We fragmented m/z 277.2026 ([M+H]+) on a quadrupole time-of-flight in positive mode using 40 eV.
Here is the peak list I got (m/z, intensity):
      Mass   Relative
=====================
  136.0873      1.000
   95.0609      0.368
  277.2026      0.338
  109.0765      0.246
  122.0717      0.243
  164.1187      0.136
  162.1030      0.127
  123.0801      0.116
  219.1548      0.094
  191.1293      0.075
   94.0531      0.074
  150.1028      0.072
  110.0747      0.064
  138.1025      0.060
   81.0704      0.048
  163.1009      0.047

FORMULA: C15H24N4O
SMILES: Cc1nccc(N2CCN(CC(O)CCC=C)CC2)n1
